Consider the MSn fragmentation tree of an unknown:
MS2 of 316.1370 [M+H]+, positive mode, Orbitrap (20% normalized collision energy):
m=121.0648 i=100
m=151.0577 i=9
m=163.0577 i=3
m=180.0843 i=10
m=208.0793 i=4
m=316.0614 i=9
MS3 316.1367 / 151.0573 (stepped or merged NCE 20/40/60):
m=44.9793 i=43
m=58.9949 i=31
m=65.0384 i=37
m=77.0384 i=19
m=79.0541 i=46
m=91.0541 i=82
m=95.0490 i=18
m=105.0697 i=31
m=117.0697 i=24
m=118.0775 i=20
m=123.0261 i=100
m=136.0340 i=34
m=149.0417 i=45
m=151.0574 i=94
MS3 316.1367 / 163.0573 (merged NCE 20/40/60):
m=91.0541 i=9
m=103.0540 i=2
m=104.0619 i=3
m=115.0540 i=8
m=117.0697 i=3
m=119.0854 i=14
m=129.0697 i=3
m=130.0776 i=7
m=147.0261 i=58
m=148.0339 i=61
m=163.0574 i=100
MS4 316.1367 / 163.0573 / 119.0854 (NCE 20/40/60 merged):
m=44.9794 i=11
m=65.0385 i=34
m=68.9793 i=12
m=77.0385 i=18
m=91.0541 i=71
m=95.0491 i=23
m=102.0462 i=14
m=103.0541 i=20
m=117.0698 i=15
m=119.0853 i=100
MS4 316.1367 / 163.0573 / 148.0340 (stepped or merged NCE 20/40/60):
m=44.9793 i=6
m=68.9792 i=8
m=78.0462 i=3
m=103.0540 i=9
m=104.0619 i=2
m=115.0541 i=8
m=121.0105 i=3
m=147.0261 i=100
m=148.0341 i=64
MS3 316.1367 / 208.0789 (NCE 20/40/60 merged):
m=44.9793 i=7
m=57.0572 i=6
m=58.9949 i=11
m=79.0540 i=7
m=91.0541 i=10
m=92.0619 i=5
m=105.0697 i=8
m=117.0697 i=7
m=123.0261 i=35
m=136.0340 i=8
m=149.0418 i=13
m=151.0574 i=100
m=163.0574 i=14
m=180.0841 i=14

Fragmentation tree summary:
C18H22NO2S+, minus C9H11NO2 gives C9H11S+
C18H22NO2S+, minus C8H11NO2 gives C10H11S+, minus CS gives C9H11+
C18H22NO2S+, minus C8H11NO2 gives C10H11S+, minus CH3 gives C9H8S+
C18H22NO2S+, minus C7H8O gives C11H14NOS+
1. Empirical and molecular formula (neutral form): C18H21NO2S
2. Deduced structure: COc1ccc(CNC(=O)C(C)Sc2ccc(C)cc2)cc1
